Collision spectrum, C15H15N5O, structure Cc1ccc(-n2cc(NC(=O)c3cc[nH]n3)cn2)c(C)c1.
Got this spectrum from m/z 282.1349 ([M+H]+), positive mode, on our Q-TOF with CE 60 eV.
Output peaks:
77.0387 4 C6H5+
95.0246 100 C4H3N2O+
105.0708 6 C8H9+
117.0578 10
143.0734 6
144.0813 11
145.0775 10
146.0846 10
